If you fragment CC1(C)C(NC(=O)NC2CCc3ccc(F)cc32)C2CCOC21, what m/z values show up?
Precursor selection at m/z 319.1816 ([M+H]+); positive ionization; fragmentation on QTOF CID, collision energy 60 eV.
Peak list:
135.061|1.00
133.045|0.41
125.096|0.03
115.055|0.79
109.045|0.43
107.086|0.02
97.065|0.03
95.086|0.04
91.054|0.07
83.049|0.03
83.029|0.02
79.055|0.04
77.039|0.02
69.070|0.02
CCS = 172.7
